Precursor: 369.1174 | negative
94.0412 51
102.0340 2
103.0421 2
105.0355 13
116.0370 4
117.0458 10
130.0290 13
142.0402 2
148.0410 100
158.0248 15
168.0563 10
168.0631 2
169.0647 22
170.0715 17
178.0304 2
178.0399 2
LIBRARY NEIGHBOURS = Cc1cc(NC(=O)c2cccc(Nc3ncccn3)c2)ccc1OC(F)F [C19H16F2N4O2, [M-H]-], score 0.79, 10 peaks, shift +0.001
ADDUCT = [M-H]-
NEUTRAL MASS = 370.1241
CANDIDATE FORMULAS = C19H16F2N4O2 (+1.5 ppm), C16H26ClF2O3P (-7.9 ppm), C10H20ClFN8O4 (-9.0 ppm), C11H23F4N2O5P (-9.2 ppm), C8H22Cl2F2N8O2 (+9.7 ppm); 118 CHNOPSFCl formulas within 10 ppm
FORMULA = C19H16F2N4O2
GROUPS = amide; aniline nitrogen; benzene ring; pyrimidine
SMILES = Cc1ccc(NC(=O)c2cccc(Nc3ncccn3)c2)cc1OC(F)F
INSTRUMENT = Bruker timsTOF Pro 2
COLLISION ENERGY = 60 eV
CCS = 194.6
